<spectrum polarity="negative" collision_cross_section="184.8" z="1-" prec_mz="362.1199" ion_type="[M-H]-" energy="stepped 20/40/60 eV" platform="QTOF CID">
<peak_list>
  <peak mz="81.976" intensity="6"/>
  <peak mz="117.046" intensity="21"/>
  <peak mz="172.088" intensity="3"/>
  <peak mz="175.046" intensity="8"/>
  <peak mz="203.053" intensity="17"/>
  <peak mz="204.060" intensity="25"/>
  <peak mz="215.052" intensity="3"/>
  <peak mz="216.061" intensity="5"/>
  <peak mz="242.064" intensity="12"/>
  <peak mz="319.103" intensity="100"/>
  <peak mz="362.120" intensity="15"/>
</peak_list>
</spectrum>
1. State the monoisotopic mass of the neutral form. 363.1266
2. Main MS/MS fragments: 216.061 C11H10N3S-, 204.060 C10H10N3S-, 203.053 C10H9N3S-, 172.088 C10H10N3-
3. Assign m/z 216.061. C11H10N3S-
4. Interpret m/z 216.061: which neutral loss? C7H6N4
5. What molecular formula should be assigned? C18H17N7S
6. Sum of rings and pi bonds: 14
7. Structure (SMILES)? CCc1ccc(-c2nc(SCc3nnnn3-c3ccccc3)n[nH]2)cc1
